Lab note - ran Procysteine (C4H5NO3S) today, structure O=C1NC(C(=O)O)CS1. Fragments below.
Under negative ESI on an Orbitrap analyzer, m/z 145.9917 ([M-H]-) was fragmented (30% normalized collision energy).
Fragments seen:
    41.998/15 <CNO->
    58.996/50 <C2H3S->
    102.985/100 <C3H3O2S->
